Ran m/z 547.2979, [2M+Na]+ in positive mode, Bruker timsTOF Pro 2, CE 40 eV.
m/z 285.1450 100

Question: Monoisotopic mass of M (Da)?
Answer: 262.1542
Question: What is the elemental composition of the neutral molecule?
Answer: C12H18N6O
